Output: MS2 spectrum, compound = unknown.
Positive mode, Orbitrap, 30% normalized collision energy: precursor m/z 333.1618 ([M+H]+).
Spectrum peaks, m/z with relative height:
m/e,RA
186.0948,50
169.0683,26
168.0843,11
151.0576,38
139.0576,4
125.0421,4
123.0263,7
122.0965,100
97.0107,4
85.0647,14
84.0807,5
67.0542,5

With [M+H]+ as the ion type, we get M = 333.1618 - 1.0073 = 332.1545.
Accurate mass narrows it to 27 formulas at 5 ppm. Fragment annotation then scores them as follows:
C11H21FN8OS +0.7 ppm, 100%
C10H20N8O5 -3.4 ppm, 94%
C18H24N2O2S -4.0 ppm, 100%
C14H20N8S +4.1 ppm, 67%
Parsimony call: C18H24N2O2S (-4.0 ppm, RDBE 8) beats C11H21FN8OS, which covers the fragments equally but needs more heteroatom kinds.
With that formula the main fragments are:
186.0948 C9H16NOS+, loss of C9H9NO
169.0683 C9H13OS+, loss of C9H12N2O
151.0576 C9H11S+, loss of C9H14N2O2
122.0965 C8H12N+, loss of C10H13NO2S
85.0647 C5H9O+, loss of C13H16N2OS
Q: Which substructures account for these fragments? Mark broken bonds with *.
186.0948 *NCCC(CCO)c1cccs1
169.0683 *CCC(CCO)c1cccs1
151.0576 *CCC(CC*)c1cccs1
122.0965 *Nc1ccc(C)c(C)c1
Taken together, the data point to c1cc(C)c(C)cc1NC(=O)NCCC(CCO)c1cccs1 (C18H24N2O2S).
